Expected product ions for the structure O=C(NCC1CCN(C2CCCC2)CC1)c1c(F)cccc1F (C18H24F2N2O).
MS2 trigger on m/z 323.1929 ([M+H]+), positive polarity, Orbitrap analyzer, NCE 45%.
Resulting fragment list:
69.0696 7
96.0806 3
98.0962 100
141.0145 15
166.1589 27
170.0412 3
238.1038 6
255.1303 15
323.1928 25
